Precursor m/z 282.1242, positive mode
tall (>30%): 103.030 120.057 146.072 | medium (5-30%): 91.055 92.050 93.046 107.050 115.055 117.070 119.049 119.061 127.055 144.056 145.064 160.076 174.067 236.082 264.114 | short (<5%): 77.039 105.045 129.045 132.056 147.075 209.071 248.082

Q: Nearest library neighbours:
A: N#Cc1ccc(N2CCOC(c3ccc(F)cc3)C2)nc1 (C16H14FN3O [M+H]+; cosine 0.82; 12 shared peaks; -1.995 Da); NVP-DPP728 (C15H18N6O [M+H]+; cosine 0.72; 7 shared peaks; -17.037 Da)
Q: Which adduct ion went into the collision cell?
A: [M+H]+
Q: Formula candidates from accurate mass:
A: C8H17ClFN7O (+0.7 ppm), C16H15N3O2 (+1.8 ppm), C8H19N5O4S (+4.1 ppm), C15H20ClNO2 (-4.7 ppm); 21 CHNOPSFCl formulas within 10 ppm
Q: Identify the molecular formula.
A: C16H15N3O2
Q: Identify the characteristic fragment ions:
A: 91.055 = benzyl/tropylium
Q: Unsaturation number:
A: 11
Q: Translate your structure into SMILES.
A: N#Cc1cccc(N2CCOC(c3cccc(O)c3)C2)n1
Q: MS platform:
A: Bruker timsTOF Pro 2
Q: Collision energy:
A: 40 eV
Q: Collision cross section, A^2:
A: 161.6
